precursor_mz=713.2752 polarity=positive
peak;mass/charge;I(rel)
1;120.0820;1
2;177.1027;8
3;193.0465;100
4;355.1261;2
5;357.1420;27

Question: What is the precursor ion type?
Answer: [2M+H]+
Question: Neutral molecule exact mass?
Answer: 356.1336
Question: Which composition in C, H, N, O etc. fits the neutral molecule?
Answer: C20H18F2N2O2
Question: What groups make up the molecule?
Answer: amide; aniline nitrogen; benzene ring; furan; aryl fluoride
Question: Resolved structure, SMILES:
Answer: CNC(=O)c1cccc(NCc2ccc(-c3c(F)cccc3F)o2)c1C
Question: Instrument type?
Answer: Bruker timsTOF Pro 2
Question: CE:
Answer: 40 eV
Question: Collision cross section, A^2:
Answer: 250.6
